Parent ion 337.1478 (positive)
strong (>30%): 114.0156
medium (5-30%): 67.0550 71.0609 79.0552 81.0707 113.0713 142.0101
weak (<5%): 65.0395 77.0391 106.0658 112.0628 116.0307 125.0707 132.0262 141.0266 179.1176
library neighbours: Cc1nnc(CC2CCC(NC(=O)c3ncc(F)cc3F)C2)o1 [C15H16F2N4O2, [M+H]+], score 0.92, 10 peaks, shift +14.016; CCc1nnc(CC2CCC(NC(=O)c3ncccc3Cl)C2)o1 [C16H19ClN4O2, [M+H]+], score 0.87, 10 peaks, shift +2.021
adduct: [M+H]+
neutral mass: 336.1398
formula: C16H18F2N4O2
smiles: c1(CC2CCC(NC(=O)c3ncc(F)cc3F)C2)nnc(CC)o1
instrument: Bruker timsTOF Pro 2
collision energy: 60 eV
ccs: 175.5
